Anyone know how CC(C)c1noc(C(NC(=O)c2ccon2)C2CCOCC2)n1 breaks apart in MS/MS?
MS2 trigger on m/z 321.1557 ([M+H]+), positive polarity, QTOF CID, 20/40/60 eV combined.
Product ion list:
mass:
321.156 209.093 179.082 113.035 97.065 96.009 79.055
relative abundance:
0.90 0.78 0.64 0.16 1.00 0.62 0.16
ann:
[C15H21N4O4+] [C10H13N2O3+] [C9H11N2O2+] [C4H5N2O2+] [C6H9O+] [C4H2NO2+] [C6H7+]
Collision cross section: 174.5
